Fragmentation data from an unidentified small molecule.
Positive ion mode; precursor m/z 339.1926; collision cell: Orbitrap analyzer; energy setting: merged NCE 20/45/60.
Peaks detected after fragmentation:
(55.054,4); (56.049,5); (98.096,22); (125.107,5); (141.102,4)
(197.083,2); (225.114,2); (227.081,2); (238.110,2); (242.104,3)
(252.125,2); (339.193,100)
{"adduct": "[M+H]+", "neutral_mass": "338.1855", "precursor_ion": "C18H23N6O+", "fragments": "98.096 C6H12N+; 56.049 C3H6N+; 55.054 C4H7+", "formula": "C18H22N6O", "rdbe": "11", "groups": "aniline nitrogen, benzene ring, piperidine", "smiles": "Cc1cccc(Nc2nc3nonc3nc2N2CCC(C)CC2)c1C"}
